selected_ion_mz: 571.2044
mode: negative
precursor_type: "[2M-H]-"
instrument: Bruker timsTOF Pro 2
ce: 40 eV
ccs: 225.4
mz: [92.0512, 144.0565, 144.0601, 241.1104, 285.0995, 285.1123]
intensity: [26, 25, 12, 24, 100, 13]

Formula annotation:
C14H14N4O3
Precursor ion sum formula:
C28H27N8O6-
For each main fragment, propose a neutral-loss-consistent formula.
285.0995 C14H13N4O3-, 241.1104 C13H13N4O-, 144.0565 C8H6N3-
In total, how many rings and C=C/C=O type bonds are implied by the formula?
10
Q: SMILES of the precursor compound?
C(=O)(c1cnn(-c2ccccc2)n1)N1CCC(C(=O)O)C1
State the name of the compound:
1-(2-phenyl-2H-1,2,3-triazole-4-carbonyl)pyrrolidine-3-carboxylic acid
